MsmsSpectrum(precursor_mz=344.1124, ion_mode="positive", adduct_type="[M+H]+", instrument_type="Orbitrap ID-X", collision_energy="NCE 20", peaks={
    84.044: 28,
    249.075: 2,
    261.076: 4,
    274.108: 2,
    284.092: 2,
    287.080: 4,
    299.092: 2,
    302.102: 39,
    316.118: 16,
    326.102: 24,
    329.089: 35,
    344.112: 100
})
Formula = C18H17NO6
Np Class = Polyketides / Aromatic polyketides / Usnic acid and derivatives
Smiles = c1(C(C)=O)c(O)c(C)c(O)c2c1OC1=CC(=O)C(=C(C)N)C(=O)C12C
Name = Usenamine A
Reported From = Dolichousnea longissima
